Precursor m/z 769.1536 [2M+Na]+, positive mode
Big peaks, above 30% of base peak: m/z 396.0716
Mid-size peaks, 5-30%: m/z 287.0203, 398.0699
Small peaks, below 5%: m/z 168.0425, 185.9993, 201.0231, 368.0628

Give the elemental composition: C14H14F3N5O2S. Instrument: Bruker timsTOF Pro 2. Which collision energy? stepped 20/40/60 eV. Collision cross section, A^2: 252.0.
